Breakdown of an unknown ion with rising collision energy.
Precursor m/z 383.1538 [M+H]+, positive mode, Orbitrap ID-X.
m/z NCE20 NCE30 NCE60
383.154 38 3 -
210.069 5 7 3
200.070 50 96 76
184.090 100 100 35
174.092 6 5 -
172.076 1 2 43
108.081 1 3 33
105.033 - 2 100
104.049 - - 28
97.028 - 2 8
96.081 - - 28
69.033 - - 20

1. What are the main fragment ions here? 200.070 C12H10NO2+; 184.090 C8H14N3S+; 172.076 C11H10NO+
2. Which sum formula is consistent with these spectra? C20H22N4O2S
3. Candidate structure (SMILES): Cc1oc(-c2ccccc2)nc1CC(=O)Nc1ncc(C2CCNCC2)s1
